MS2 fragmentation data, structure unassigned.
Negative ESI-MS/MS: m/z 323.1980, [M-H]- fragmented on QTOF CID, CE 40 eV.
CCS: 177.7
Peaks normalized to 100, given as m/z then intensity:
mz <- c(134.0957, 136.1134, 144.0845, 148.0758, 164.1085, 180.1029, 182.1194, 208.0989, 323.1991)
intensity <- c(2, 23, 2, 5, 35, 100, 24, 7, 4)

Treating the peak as [M-H]- leaves a neutral of 323.1980 + 1.0073 = 324.2053 Da.
22 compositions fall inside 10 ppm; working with C17H28N2O4 (+1.1 ppm; RDBE 5).
Working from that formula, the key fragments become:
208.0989 C11H14NO3-, loss of C6H13NO
182.1194 C10H16NO2-, loss of C7H11NO2
180.1029 C10H14NO2-, loss of C7H13NO2
164.1085 C10H14NO-, loss of C7H13NO3
148.0758 C9H10NO-, loss of C8H17NO3
136.1134 C9H14N-, loss of C8H13NO4
Result: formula C17H28N2O4, SMILES O=C(CN1C(C(=O)O)CC2CCCCC21)N1CC(C)OC(C)C1
Stereochemistry: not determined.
